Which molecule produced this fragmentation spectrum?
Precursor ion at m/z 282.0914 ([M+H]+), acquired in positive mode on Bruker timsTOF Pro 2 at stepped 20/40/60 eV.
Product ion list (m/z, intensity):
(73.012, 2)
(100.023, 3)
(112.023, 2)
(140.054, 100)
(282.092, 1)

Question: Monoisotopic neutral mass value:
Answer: 281.0834
Question: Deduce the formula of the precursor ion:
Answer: C12H16N3O3S+
Question: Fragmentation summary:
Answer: 140.054 C7H10NS+
Question: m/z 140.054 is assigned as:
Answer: C7H10NS+
Question: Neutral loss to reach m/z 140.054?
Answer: C5H6N2O3
Question: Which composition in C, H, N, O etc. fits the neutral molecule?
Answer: C12H15N3O3S
Question: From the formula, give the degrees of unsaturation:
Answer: 7
Question: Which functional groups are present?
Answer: amide, methoxy, thiazole
Question: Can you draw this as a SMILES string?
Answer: COc1cc(C(=O)NC(C)(C)c2nc(C)cs2)on1
